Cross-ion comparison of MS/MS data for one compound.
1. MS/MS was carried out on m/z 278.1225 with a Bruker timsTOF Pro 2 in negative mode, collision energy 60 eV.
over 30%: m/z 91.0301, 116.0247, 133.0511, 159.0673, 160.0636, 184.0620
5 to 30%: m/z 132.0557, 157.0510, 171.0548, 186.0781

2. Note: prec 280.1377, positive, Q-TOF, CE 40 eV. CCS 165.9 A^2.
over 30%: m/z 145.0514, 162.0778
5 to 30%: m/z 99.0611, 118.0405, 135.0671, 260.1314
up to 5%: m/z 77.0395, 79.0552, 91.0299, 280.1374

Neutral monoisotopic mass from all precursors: 279.1298 from 278.1225 as [M-H]-, 279.1304 from 280.1377 as [M+H]+.
Formula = C13H15F2N5
Fragments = from the [M-H]- precursor, 186.0781 C9H8N5-, 184.0620 C9H6N5-, 171.0548 C8H5N5-, 160.0636 C7H6N5-, 159.0673 C8H7N4-
Smiles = Nc1ccc2c(NC3CCC(F)(F)CC3)ncnc2n1
